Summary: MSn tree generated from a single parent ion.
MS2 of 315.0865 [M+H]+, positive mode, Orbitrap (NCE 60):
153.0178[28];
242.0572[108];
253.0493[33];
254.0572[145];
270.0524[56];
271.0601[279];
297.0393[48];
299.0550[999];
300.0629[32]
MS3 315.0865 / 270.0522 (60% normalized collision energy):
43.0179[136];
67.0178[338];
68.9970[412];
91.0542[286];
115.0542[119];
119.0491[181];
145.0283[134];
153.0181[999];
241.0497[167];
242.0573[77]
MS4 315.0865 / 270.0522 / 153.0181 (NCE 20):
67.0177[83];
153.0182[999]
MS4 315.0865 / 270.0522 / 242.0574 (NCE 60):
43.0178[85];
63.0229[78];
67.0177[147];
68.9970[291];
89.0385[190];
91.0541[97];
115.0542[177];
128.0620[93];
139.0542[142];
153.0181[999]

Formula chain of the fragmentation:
C17H15O6+, minus C2H5O gives C15H10O5+, minus CO gives C14H10O4+
1. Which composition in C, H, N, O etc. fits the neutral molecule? C17H14O6
2. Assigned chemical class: Phenylpropanoids and polyketides / Flavonoids
3. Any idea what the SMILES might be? COc1cc(O)c2c(=O)cc(-c3ccc(O)c(OC)c3)oc2c1
4. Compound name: Velutin
